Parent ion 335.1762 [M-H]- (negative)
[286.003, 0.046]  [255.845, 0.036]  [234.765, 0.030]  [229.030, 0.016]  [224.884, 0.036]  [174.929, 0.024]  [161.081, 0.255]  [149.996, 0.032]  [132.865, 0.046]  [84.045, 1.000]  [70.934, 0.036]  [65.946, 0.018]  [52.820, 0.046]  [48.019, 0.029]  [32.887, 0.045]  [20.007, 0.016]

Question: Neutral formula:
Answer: C21H24N2O2
Question: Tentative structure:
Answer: Cc1cccc(C)c1CN(C)C(=O)c1cccc(NC(=O)C2CC2)c1
Question: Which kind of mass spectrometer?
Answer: Bruker timsTOF Pro 2
Question: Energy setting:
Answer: 60 eV
Question: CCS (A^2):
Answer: 210.3
